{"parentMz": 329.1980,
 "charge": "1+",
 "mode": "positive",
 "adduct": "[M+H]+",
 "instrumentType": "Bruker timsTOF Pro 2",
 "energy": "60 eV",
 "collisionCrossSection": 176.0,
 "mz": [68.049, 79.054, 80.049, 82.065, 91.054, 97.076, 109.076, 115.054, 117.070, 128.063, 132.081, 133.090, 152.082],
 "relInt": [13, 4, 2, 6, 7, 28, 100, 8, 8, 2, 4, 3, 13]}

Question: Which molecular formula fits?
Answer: C18H24N4O2
Question: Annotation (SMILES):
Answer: Cc1n[nH]c(C)c1CNC(=O)N1CCOC(C)(c2ccccc2)C1
